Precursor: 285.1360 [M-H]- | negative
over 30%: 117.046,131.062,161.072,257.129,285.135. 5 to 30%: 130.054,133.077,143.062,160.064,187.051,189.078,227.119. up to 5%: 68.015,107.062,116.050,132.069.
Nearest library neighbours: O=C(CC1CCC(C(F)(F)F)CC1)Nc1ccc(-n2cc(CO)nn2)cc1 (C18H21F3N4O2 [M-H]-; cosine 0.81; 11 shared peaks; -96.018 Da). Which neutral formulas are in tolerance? C15H18N4O2 (+1.1 ppm), C12H24F2O3S (+6.5 ppm), C11H24ClFN2O3 (-9.3 ppm); 24 CHNOPSFCl formulas within 10 ppm. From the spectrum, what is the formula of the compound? C15H18N4O2. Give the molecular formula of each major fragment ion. 189.078 C9H9N4O-, 143.062 C9H7N2-, 68.015 C3H2NO-. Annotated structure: CC1(C)CC1C(=O)Nc1ccc(-n2cc(CO)nn2)cc1. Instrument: Bruker timsTOF Pro 2. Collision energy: stepped 20/40/60 eV. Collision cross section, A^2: 177.8.
